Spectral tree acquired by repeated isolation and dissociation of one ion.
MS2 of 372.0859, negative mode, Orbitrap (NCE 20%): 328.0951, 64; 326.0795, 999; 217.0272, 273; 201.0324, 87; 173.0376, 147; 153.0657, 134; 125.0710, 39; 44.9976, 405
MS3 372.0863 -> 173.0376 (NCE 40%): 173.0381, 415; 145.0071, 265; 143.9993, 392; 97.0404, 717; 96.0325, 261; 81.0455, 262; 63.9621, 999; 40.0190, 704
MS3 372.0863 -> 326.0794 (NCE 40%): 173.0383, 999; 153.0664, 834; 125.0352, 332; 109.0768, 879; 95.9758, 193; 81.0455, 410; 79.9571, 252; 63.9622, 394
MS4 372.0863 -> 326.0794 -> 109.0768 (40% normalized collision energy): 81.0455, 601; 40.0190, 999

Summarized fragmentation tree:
C14H18N3O7S- -(CH2O2)-> C13H16N3O5S- -(C7H7NO5S)-> C6H9N2-
Q: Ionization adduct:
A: [M+HCOO]-
Q: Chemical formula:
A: C13H17N3O5S
Q: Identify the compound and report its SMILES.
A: CCN1C=C(C(=O)OCc2c(C)noc2C)C(C)=NS1(=O)=O
Q: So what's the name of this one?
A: (3,5-DIMETHYL-4-ISOXAZOLYL)METHYL 2-ETHYL-5-METHYL-2H-1,2,6-THIADIAZINE-4-CARBOXYLATE 1,1-DIOXIDE
